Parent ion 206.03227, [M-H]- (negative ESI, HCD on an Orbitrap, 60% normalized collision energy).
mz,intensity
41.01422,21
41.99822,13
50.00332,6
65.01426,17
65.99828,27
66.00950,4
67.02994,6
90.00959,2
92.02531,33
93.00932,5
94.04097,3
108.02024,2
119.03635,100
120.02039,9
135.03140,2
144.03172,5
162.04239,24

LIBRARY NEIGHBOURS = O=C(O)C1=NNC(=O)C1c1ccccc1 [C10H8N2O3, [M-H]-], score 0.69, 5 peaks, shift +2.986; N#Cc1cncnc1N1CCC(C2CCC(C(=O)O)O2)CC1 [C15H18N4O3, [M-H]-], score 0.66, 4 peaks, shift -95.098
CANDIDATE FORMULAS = C7H5N5O3 (+1.5 ppm), C5H7F2N5S (+2.5 ppm), C7H13NO2S2 (+3.7 ppm)
FORMULA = C7H5N5O3
CLASS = Organoheterocyclic compounds > Pteridines and derivatives
SMILES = Nc1nc(=O)c2nc(C(=O)O)cnc2[nH]1
NAME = pterin-6-carboxylic acid
REPORTED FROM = Capsicum annuum
